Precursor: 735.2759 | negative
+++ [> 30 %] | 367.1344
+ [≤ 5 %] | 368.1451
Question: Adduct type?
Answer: [2M-H]-
Question: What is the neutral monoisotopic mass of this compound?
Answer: 368.1406
Question: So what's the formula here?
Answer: C17H24N2O5S
Question: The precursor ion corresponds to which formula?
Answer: C34H47N4O10S2-
Question: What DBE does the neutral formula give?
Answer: 7
Question: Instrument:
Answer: Bruker timsTOF Pro 2
Question: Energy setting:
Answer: 20 eV
Question: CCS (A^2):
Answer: 254.0
